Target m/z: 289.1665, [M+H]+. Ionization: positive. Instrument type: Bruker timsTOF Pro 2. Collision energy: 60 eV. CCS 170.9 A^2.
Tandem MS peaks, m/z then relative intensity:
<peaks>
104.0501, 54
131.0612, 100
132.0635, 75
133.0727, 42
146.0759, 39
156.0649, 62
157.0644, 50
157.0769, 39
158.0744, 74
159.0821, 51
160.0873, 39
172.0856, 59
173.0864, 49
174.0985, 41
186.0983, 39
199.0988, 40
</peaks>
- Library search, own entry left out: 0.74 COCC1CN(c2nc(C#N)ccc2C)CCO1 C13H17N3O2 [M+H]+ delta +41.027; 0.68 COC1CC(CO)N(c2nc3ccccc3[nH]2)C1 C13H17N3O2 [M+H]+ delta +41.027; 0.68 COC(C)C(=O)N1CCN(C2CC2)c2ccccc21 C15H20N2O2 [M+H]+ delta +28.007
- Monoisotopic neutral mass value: 288.1586
- Candidate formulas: C8H20N10S (-0.3 ppm), C15H20N4O2 (+2.1 ppm), C13H25N2O3P (-3.7 ppm), C12H24ClF3N2 (+4.2 ppm), C8H17FN10O (+7.4 ppm); 15 CHNOPSFCl formulas within 10 ppm
- Empirical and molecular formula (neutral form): C15H20N4O2
- Annotate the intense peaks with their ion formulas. 199.0988 C11H11N4+, 160.0873 C9H10N3+, 157.0769 C10H9N2+
- Name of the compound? 4-methyl-2,6-bis(morpholin-4-yl)pyridine-3-carbonitrile
- Top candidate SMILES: Cc1cc(N2CCOCC2)nc(N2CCOCC2)c1C#N
